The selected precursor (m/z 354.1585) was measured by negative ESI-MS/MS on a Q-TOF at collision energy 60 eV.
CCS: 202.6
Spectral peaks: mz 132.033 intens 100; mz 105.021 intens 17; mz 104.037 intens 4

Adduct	[M-H]-
Formula	C18H21N5O3
Smiles	C1(NC(=O)c2n[nH]c3c(OC)cccc23)CCOC1c1cnn(C)c1C
